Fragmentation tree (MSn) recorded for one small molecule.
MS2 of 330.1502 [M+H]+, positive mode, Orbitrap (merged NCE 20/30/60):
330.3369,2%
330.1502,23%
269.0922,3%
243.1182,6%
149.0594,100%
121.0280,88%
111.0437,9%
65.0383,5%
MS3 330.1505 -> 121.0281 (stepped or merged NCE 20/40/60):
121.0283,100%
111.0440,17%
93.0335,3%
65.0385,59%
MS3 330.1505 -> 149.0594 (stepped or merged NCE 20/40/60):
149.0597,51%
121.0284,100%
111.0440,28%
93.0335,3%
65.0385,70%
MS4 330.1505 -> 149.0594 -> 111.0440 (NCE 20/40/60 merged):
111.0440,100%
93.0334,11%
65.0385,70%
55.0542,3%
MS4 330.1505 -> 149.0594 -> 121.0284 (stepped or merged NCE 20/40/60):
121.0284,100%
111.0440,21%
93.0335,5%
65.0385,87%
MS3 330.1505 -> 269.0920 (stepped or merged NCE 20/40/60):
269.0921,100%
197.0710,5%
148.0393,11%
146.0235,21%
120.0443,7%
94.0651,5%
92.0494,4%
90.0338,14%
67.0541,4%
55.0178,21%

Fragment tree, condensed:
C19H21FNO3+ -(C12H16FNO)-> C7H5O2+
C19H21FNO3+ -(C10H12FNO)-> C9H9O2+ -(C3H2)-> C6H7O2+
C19H21FNO3+ -(C10H12FNO)-> C9H9O2+ -(C2H4)-> C7H5O2+
Question: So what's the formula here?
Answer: C19H20FNO3
Question: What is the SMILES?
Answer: CCOc1ccc(C(=O)N2CCOC(c3cccc(F)c3)C2)cc1
